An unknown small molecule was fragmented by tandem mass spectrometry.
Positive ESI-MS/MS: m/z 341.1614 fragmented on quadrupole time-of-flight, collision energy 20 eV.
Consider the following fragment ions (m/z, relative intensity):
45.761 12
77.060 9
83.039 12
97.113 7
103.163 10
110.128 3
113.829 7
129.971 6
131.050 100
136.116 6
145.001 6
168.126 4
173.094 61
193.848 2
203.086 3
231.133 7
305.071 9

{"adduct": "[M+H]+", "formula": "C18H20N4O3", "groups": "amide, tertiary amine, benzene ring, piperazine, furan", "smiles": "Cc1noc(C2CN(C(=O)c3oc4ccccc4c3C)CCN2C)n1"}
